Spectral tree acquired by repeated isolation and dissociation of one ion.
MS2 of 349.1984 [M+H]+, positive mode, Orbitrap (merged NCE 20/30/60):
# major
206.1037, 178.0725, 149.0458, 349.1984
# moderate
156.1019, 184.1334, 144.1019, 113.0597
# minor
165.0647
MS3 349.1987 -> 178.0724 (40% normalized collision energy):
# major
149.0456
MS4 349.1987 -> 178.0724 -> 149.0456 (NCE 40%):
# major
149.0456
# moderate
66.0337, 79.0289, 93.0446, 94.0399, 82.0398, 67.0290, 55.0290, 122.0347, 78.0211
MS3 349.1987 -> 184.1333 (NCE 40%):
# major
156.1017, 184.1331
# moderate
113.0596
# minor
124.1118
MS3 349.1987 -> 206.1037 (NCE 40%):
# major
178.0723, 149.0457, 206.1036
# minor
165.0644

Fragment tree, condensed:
C16H25N6O3+ -(C9H17NO2)-> C7H8N5O+ -(CH3N)-> C6H5N4O+
C16H25N6O3+ -(C6H7N5O)-> C10H18NO2+
C16H25N6O3+ -(C7H13NO2)-> C9H12N5O+
1. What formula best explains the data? C16H24N6O3
2. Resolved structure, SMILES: COC(=O)C1CCN(CCCNc2nc3c(cnn3C)c(=O)[nH]2)CC1
